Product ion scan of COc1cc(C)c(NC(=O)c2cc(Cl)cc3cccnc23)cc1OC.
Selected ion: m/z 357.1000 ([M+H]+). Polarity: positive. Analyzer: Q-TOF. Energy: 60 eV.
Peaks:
**> 30 %** 127.0421 [C9H5N+], 162.0110 [C9H5ClN+]
**5–30 %** 126.0345 [C9H4N+], 190.0056 [C10H5ClNO+], 265.0531 [C16H10ClN2+], 281.0474 [C16H10ClN2O+], 293.0473 [C17H10ClN2O+]
**≤ 5 %** 99.0234 [C8H3+], 107.0492 [C7H7O+], 121.0288, 135.0003, 154.0406, 253.0527, 260.0945 [C17H12N2O+], 277.0531 [C17H10ClN2+], 295.0621 [C17H12ClN2O+]
